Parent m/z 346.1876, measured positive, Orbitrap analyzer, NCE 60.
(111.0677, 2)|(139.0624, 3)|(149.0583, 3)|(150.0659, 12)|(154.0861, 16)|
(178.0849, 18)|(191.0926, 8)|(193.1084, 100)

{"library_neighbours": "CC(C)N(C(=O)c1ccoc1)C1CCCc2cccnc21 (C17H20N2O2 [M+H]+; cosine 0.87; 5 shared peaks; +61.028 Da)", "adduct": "[M+H]+", "candidate_formulas": "C16H31Cl2F2N (+0.5 ppm), C17H23N5O3 (+0.7 ppm), C17H31NO2S2 (+2.0 ppm), C14H24FN5O4 (-2.6 ppm), C14H30ClF2N3S (-4.0 ppm); 19 CHNOPSFCl formulas within 5 ppm", "formula": "C17H23N5O3", "fragments": "193.1084 C9H13N4O+; 178.0849 C8H10N4O+; 154.0861 C8H12NO2+", "groups": "methoxy; urea; benzene ring; pyrimidine", "smiles": "COc1cc(NC(=O)Nc2c(C)nc(N(C)C)nc2C)cc(OC)c1"}
